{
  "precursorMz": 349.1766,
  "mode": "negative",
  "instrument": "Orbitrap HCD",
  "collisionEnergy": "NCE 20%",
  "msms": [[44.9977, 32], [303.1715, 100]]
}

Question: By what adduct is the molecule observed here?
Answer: [M+HCOO]-
Question: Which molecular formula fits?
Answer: C17H24N2O3
Question: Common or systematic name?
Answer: 3-[(cyclohexylcarbonyl)amino]-N-(2-methoxyethyl)benzamide
Question: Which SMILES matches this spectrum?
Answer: COCCNC(=O)c1cccc(NC(=O)C2CCCCC2)c1
